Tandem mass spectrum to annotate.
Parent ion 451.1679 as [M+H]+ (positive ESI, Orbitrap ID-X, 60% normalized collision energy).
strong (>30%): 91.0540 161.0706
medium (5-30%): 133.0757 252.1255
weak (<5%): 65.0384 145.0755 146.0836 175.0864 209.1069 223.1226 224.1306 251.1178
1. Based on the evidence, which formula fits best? C25H26N2O4S
2. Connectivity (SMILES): CCOc1ccc(C)cc1S(=O)(=O)Nc1ccc2c(c1)CCC(=O)N2Cc1ccccc1
